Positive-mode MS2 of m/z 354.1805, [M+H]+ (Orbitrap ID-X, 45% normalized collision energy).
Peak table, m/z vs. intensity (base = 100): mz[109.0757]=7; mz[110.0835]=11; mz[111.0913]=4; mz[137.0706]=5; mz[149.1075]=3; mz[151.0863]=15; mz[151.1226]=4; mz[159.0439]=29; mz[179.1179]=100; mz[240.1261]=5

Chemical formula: C20H23N3O3. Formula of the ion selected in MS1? C20H24N3O3+. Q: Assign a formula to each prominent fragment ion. 179.1179 C10H15N2O+; 159.0439 C10H7O2+; 151.0863 C8H11N2O+. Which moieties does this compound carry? amide, benzene ring, furan, imidazole. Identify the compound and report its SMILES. CCn1ccnc1C1OCCCC1NC(=O)c1oc2ccccc2c1C.
